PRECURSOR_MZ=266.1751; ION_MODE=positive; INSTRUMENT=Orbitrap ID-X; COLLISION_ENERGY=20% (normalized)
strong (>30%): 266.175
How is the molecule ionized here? [M+H]+
Formula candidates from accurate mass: C15H23NO3 (+0.1 ppm), C13H25F2NS (+0.9 ppm), C8H23N7OS (-2.5 ppm), C9H24N5O2P (+4.0 ppm), C12H24FNO4 (-4.2 ppm); 6 CHNOPSFCl formulas within 5 ppm
Chemical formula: C15H23NO3
